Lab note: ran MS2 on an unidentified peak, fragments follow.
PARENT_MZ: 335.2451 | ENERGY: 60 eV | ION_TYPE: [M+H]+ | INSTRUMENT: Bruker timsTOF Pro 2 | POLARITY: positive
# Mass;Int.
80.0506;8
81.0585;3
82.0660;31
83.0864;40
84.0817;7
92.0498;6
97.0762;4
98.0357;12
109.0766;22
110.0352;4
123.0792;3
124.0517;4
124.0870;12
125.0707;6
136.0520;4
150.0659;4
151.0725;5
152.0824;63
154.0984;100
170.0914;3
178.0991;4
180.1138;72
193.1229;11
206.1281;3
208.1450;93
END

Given [M+H]+, one obtains M = 335.2451 - 1.0073 = 334.2378 Da.
12 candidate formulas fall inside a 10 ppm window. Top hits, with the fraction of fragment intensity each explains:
C15H31FN4O3 -0.6 ppm, 91%
C11H30N10S +0.8 ppm, 94%
C16H35N2O3P -2.1 ppm, 88%
C18H30N4O2 +2.8 ppm, 100%
Evidence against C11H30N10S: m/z 98.0357 is matched only by C3H4N3O+ from C18H30N4O2.
Fragment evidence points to C18H30N4O2; deviation +2.8 ppm, 6 rings plus double bonds.
Taking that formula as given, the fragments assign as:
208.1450 C11H18N3O+, loss of C7H13NO
180.1138 C9H14N3O+, loss of C9H17NO
154.0984 C7H12N3O+, loss of C11H19NO
152.0824 C7H10N3O+, loss of C11H21NO
124.0870 C6H10N3+, loss of C12H21NO2
109.0766 C6H9N2+, loss of C12H22N2O2
98.0357 C3H4N3O+, loss of C15H27NO
83.0864 C6H11+, loss of C12H20N4O2
82.0660 C5H8N+, loss of C13H23N3O2
The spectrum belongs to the C18H30N4O2 compound CC(C)(C)c1nc(N2CCC(NC(=O)CC3CCCC3)CC2)no1.
